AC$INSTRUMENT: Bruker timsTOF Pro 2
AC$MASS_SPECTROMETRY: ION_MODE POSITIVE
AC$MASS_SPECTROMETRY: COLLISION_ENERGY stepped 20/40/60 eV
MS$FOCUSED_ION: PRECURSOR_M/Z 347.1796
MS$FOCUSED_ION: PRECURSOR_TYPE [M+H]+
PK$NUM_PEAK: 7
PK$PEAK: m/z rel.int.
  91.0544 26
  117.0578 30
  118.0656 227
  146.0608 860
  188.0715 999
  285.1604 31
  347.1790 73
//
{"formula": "C19H26N2O2S", "groups": "amide; thioether; benzene ring", "smiles": "CCSC1CCCCN(C(=O)c2ccc3c(c2)CCN3C(C)=O)C1"}
